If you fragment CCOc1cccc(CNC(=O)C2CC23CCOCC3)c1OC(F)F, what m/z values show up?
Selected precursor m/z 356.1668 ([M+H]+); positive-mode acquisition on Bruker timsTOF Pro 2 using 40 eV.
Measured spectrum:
M/Z|I(rel)
77.0389|441
91.0547|487
93.0702|506
123.0446|257
151.0760|706
153.0350|415
173.0415|64
178.0868|999
